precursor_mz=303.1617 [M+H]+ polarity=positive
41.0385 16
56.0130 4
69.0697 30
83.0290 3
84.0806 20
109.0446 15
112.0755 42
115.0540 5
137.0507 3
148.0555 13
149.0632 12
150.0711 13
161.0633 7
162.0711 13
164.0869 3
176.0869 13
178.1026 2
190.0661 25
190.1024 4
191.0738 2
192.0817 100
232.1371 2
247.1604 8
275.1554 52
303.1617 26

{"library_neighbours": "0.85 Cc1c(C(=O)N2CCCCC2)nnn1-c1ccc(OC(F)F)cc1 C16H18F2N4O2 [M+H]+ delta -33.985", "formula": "C16H19FN4O", "fragments": "112.0755 C6H10NO+; 84.0806 C5H10N+; 69.0697 C5H9+", "smiles": "Cc1c(F)cccc1-n1nnc(C(=O)N2CCCCC2)c1C", "name": "(1-(3-fluoro-2-methylphenyl)-5-methyl-1H-1,2,3-triazol-4-yl)(piperidin-1-yl)methanone", "instrument": "Orbitrap ID-X, MSn scans merged into one pseudo-MS2", "collision_energy": "NCE 15/20/30/40/60 merged"}
